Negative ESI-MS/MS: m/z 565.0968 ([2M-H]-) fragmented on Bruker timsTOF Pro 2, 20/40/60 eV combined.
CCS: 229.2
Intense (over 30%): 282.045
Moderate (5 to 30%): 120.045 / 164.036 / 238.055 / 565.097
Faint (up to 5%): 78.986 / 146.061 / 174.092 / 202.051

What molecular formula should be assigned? C12H13NO5S
What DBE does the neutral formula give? 7
Anyone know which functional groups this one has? carboxylic acid, amide, sulfone, benzene ring
Name: 3-[(1,1-dioxo-1lambda6-thiolan-3-yl)carbamoyl]benzoic acid
Best-matching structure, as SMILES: O=C(O)c1cccc(C(=O)NC2CCS(=O)(=O)C2)c1
